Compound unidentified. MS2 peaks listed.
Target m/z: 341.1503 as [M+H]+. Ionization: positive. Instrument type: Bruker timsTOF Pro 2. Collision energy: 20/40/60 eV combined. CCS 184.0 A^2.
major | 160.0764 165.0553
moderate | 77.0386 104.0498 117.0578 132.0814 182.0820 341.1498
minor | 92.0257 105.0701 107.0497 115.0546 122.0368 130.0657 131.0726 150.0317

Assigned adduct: [M+H]+. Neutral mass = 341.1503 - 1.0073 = 340.1430 Da.
The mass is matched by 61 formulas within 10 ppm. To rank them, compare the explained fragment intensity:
C16H21FN2O5 -1.3 ppm, 99%
C19H20N2O4 +2.1 ppm, 99%
C14H21ClN6O2 +4.6 ppm, 99%
C13H21N6O3P +5.1 ppm, 99%
Candidate C19H20N2O4 preferred (+2.1 ppm, RDBE 11); candidates such as C16H21FN2O5 achieve the same coverage only with more heteroatom kinds.
Fragments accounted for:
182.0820 C9H12NO3+, loss of C10H9NO
165.0553 C9H9O3+, loss of C10H12N2O
160.0764 C10H10NO+, loss of C9H11NO3
132.0814 C9H10N+, loss of C10H11NO4
122.0368 C7H6O2+, loss of C12H15N2O2
117.0578 C8H7N+, loss of C11H14NO4
115.0546 C9H7+, loss of C10H14N2O4
104.0498 C7H6N+, loss of C12H15NO4
77.0386 C6H5+, loss of C13H16N2O4; phenyl
Product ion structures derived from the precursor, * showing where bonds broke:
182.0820 *NC(=O)c1cc(OC)ccc1OC
165.0553 *C(=O)c1cc(OC)ccc1OC
160.0764 *C1CC(=O)N(c2ccccc2)C1
104.0498 *CN(*)c1ccccc1
We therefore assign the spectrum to COc1ccc(OC)c(C(=O)NC2CC(=O)N(c3ccccc3)C2)c1, a compound of formula C19H20N2O4.
